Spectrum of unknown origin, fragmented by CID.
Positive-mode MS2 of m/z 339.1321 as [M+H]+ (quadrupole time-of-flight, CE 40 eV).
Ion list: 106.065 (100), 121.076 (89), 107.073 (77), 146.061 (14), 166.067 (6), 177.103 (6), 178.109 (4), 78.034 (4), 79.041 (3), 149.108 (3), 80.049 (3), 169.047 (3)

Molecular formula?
C17H17F3N2O2
Give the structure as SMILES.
CC(Oc1ccccc1C(F)(F)F)C(=O)NC(C)c1cccnc1
